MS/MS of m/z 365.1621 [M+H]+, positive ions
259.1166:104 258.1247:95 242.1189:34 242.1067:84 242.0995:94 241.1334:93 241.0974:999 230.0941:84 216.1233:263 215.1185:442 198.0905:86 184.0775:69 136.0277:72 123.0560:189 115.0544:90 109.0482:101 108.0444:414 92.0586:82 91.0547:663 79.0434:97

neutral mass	364.1535
formula	C20H20N4O3
smiles	c1cc(OC)ncc1NC(=O)NCc1cccnc1OCc1ccccc1
name	1-{[2-(benzyloxy)pyridin-3-yl]methyl}-3-(6-methoxypyridin-3-yl)urea
instrument	Bruker timsTOF Pro 2
collision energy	stepped 20/40/60 eV
ccs	267.2
